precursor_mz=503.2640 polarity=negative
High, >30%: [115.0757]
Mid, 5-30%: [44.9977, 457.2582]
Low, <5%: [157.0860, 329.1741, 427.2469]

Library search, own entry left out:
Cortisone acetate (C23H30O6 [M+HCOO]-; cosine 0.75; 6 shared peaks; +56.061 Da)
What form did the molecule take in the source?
[M+HCOO]-
Provide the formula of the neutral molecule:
C27H38O6
Main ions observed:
457.2582 C27H37O6-; 329.1741 C20H25O4-; 115.0757 C6H11O2-; 44.9977 CHO2-
Chemotaxonomic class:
Pregnane steroids
Name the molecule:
prednisolone tebutate
Best-matching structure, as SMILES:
CC(C)(C)CC(=O)OCC(=O)C1(O)CCC2C3CCC4=CC(=O)C=CC4(C)C3C(O)CC21C
Instrument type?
Orbitrap ID-X
Which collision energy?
NCE 20
